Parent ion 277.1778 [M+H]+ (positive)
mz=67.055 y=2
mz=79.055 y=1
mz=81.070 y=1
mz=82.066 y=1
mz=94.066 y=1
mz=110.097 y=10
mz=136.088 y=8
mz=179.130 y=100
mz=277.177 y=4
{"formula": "C13H20N6O", "groups": "tertiary amine, piperidine", "smiles": "C1CC(Cn2cncn2)CN(Cc2nc(CC)no2)C1", "name": "1-[(3-ethyl-1,2,4-oxadiazol-5-yl)methyl]-3-[(1H-1,2,4-triazol-1-yl)methyl]piperidine", "instrument": "Bruker timsTOF Pro 2", "collision_energy": "20/40/60 eV combined", "ccs": "163.5"}
